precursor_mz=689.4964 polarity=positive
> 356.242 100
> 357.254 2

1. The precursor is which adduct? [2M+Na]+
2. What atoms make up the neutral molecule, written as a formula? C18H31N5O
3. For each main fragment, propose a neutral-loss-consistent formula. 356.242 C18H31N5NaO+
4. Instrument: Bruker timsTOF Pro 2
5. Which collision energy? 20 eV
6. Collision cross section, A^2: 285.1
